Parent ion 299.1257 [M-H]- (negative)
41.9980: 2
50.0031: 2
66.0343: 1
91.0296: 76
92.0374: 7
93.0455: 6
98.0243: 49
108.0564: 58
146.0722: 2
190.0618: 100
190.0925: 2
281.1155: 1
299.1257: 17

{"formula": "C14H16N6O2", "fragments": "190.0618 C9H8N3O2-, 108.0564 C5H6N3-, 98.0243 C4H4NO2-, 92.0374 C5H4N2-, 91.0296 C5H3N2-", "diagnostic_ions": "41.9980 = cyanate", "rdbe": "10", "smiles": "O=C(CCC(=O)NN=Cc1ccc[nH]1)NN=Cc1ccc[nH]1", "instrument": "Orbitrap ID-X", "collision_energy": "NCE 15/20/60 merged"}
